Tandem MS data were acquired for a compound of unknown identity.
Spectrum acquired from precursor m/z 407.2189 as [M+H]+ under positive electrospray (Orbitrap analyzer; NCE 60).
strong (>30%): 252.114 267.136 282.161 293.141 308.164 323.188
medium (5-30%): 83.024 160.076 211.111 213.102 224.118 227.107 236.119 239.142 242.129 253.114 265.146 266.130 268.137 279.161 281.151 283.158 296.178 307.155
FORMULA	C22H26N6O2
GROUPS	methoxy, aniline nitrogen, benzene ring, pyrazole, pyrimidine
SMILES	CCC(Nc1cc(C)nc2c(-c3ccc(OC)cc3C)c(C)nn12)c1nc(C)no1
NAME	Verucerfont
